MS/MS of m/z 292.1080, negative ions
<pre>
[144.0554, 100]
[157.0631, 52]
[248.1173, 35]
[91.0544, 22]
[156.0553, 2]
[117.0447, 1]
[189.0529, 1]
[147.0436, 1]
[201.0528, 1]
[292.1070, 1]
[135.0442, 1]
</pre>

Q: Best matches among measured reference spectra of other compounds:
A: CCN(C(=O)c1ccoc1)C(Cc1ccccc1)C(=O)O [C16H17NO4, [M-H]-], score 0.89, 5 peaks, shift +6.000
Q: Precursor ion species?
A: [M-H]-
Q: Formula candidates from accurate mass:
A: C10H12FN9O (+1.3 ppm), C14H19ClF3N (-1.8 ppm), C17H15N3O2 (-3.9 ppm), C9H17ClFN7O (-4.9 ppm); 13 CHNOPSFCl formulas within 5 ppm
Q: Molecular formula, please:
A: C17H15N3O2
Q: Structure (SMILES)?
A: c12ccccc1ncnc2NC(Cc1ccccc1)C(=O)O
Q: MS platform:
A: Orbitrap ID-X
Q: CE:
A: 30% (normalized)
